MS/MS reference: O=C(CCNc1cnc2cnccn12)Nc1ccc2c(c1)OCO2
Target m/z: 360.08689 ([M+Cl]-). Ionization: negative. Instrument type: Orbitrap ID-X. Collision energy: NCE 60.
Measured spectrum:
41.00274 0.44 (C2HO-), 93.04519 0.55, 136.03955 1.00
